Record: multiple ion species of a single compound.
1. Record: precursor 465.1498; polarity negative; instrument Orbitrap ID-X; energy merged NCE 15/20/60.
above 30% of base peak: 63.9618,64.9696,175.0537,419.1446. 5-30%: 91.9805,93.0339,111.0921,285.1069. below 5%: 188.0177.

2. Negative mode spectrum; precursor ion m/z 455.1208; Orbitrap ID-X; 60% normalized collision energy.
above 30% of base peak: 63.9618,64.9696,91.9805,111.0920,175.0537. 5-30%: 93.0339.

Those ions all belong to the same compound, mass 420.1516 from 465.1498 as [M+HCOO]-, 420.1514 from 455.1208 as [M+Cl]-.
1. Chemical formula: C21H25FN2O4S
2. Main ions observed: from the [M+HCOO]- precursor, 419.1446 C21H24FN2O4S-; 111.0921 C6H11N2-; 91.9805 CH2NO2S-; 64.9696 HO2S-; 63.9618 O2S-
3. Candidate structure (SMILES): O=C(COc1ccccc1)N1CCC(CNS(=O)(=O)Cc2cccc(F)c2)CC1
